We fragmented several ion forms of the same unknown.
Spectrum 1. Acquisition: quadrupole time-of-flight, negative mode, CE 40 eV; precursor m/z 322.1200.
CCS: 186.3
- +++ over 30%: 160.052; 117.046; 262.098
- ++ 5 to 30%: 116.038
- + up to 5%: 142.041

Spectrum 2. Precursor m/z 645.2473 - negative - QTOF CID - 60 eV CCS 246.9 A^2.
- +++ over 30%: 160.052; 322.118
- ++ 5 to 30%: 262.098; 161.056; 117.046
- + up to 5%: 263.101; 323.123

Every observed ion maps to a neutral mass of 323.1273 from 322.1200 as [M-H]-, 323.1273 from 645.2473 as [2M-H]-.
- Which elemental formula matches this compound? C18H17N3O3
- Interpreted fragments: from the [M-H]- precursor, 262.098 C16H12N3O-; 160.052 C8H6N3O-; 142.041 C8H4N3-; 117.046 C7H5N2-
- Output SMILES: Cc1ccccc1C(CC(=O)O)NC(=O)c1ccc2[nH]ncc2c1
